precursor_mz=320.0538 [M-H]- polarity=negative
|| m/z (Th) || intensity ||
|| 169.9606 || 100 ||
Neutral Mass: 321.0606
Candidate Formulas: C14H15N3O2S2 (+1.6 ppm), C10H11F3N5O2P (+2.6 ppm), C9H16ClF3N3O2P (-3.1 ppm), C13H11N3O7 (+4.3 ppm); 41 CHNOPSFCl formulas within 5 ppm
Formula: C14H15N3O2S2
Rdbe: 9
Smiles: COc1c(C)cnc(C[S+]([O-])c2nc3sccc3[nH]2)c1C
Instrument: Orbitrap ID-X
Collision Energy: NCE 20
